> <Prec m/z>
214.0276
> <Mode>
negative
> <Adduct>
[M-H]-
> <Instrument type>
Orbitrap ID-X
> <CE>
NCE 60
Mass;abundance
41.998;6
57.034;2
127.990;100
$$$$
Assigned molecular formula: C9H10ClNO3
Assigned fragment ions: 127.990 C5H3ClNO-
Name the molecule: 5-Chloro-6-isopropoxynicotinic acid
Proposed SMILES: O=C(O)c1cnc(OC(C)C)c(Cl)c1
